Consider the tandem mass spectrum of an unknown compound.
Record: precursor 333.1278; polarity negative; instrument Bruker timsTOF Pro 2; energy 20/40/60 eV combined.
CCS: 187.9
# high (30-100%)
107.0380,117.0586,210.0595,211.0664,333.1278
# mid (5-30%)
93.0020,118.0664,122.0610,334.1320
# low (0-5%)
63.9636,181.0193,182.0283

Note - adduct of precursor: [M-H]-. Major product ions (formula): 210.0595 C10H12NO2S-; 117.0586 C8H7N-; 107.0380 C6H5NO-. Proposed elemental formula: C17H22N2O3S. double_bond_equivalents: 8. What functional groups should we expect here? methoxy, aniline nitrogen, sulfonamide, benzene ring. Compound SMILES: CCS(=O)(=O)Nc1ccc(C(C)Nc2ccccc2OC)cc1. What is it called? N-(4-{1-[(2-methoxyphenyl)amino]ethyl}phenyl)ethane-1-sulfonamide.
